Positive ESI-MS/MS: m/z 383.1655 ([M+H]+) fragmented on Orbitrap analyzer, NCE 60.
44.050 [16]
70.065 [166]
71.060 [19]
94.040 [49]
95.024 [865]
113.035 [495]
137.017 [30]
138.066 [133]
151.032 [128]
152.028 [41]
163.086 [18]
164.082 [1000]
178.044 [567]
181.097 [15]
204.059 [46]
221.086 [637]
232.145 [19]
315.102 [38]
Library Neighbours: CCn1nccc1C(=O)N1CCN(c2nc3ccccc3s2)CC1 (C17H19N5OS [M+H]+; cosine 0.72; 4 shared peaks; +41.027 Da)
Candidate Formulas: C16H23FN6O2S (-1.3 ppm), C19H22N6OS (+1.7 ppm), C12H26ClF3N4O4 (-3.3 ppm), C11H26N8O3S2 (+3.4 ppm), C15H30N2O5S2 (-3.6 ppm); 51 CHNOPSFCl formulas within 5 ppm
Formula: C19H22N6OS
Precursor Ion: C19H23N6OS+
Groups: amide, piperazine, thiophene, pyrazole, pyrimidine
Smiles: O=C(c1ccnn1C1CCCC1)N1CCN(c2ncnc3ccsc23)CC1
